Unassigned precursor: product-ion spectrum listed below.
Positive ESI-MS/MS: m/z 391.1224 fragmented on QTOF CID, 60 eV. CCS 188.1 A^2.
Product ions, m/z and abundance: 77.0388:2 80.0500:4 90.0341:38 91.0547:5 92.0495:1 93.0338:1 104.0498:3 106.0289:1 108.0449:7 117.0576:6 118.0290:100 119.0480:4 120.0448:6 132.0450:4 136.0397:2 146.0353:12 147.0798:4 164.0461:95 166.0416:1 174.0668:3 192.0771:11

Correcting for [M+H]+, the parent compound comes out at 391.1224 - 1.0073 = 390.1151 Da.
Formula: C18H16F2N4O4, +3.0 ppm, RDBE 12 (one of 158 candidates at 10 ppm).
Subformula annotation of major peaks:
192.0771 C9H10N3O2+, loss of C9H7F2NO2
146.0353 C7H4N3O+, loss of C11H13F2NO3
118.0290 C7H4NO+, loss of C11H13F2N3O3
108.0449 C6H6NO+, loss of C12H11F2N3O3
90.0341 C6H4N+, loss of C12H13F2N3O4
Give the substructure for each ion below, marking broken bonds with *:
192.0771 *OC(=O)c1ccc2c(c1)nnn2CC
146.0353 *C(=O)c1ccc2c(c1)nnn2*
118.0290 *C(=O)Nc1ccccc1*
108.0449 *Nc1ccccc1O*
Spectrum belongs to {[2-(difluoromethoxy)phenyl]carbamoyl}methyl 1-ethyl-1H-1,2,3-benzotriazole-5-carboxylate (C18H16F2N4O4); structure given as CCn1nnc2cc(C(=O)OCC(=O)Nc3ccccc3OC(F)F)ccc21.
